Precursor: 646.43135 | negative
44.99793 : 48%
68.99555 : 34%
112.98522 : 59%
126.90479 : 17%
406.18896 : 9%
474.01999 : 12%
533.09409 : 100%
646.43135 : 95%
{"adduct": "[M+HCOO]-", "neutral_mass": "601.4342", "candidate_formulas": "C32H63F4NS2 (-1.1 ppm), C36H59NO6 (-1.8 ppm), C29H56F5N5O2 (-3.8 ppm); 52 CHNOPSFCl formulas within 5 ppm", "formula": "C36H59NO6", "smiles": "C=C(C)C1CCC2(C(=O)OCC(N)(CO)CO)CCC3(C)C(CCC4C5(C)CCC(OC(C)=O)C(C)(C)C5CCC43C)C12", "instrument": "Orbitrap ID-X, MSn scans merged into one pseudo-MS2", "collision_energy": "stepped or merged NCE 15/20/40/60"}
